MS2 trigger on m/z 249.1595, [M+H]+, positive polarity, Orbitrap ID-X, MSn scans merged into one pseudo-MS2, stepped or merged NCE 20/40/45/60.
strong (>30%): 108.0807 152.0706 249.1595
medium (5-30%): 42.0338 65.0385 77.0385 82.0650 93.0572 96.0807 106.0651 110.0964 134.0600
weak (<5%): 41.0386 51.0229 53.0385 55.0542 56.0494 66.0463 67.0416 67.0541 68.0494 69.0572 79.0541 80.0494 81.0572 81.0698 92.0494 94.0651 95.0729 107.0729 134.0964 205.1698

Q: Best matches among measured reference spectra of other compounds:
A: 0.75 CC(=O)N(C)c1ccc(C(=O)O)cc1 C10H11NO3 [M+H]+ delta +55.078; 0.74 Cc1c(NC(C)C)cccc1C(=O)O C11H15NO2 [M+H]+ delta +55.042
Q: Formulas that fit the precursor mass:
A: C14H20N2O2 (-1.0 ppm), C9H21ClN6 (+2.4 ppm), C7H20N8S (-3.8 ppm)
Q: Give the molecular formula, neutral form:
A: C14H20N2O2
Q: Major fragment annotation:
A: 152.0706 C8H10NO2+, 110.0964 C7H12N+, 108.0807 C7H10N+
Q: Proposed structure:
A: Cc1cc(C(=O)O)c(C)n1C1CN2CCC1CC2
